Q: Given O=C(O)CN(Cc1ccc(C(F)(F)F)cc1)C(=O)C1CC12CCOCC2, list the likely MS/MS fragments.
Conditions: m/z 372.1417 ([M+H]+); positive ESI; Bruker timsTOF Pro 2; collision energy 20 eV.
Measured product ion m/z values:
Abundant [>30%]:
93.0702, 139.0757
Less abundant [5-30%]:
77.0392, 91.0548, 234.0738, 372.1424
Low abundance [<5%]:
121.0653, 188.0682
Ion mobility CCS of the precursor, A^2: 184.2
